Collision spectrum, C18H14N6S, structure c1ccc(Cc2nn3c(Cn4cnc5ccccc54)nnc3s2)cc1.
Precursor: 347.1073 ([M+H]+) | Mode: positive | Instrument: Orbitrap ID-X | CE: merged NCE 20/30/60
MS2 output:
56.9790 (7), 83.9899 (100), 91.0539 (4), 229.0544 (60), 347.1072 (46)
